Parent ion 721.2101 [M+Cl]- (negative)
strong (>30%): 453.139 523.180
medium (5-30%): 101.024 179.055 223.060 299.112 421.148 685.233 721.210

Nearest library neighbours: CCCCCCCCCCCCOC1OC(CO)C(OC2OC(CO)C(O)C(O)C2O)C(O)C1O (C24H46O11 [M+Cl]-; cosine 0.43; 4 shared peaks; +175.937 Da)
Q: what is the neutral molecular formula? C31H42O17
Major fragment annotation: 685.233 C31H41O17-; 299.112 C14H19O7-; 223.060 C11H11O5-; 179.055 C6H11O6-; 101.024 C4H5O3-
Natural-product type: Terpenoids; Monoterpenoids
Assigned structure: CC=C1C(OC2OC(CO)C(O)C(O)C2O)OC=C(C(=O)OC)C1CC(=O)OCC1OC(OCCc2ccc(O)cc2)C(O)C(O)C1O
Assigned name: Nuezhenide
Which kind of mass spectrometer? Orbitrap ID-X
CE: NCE 20
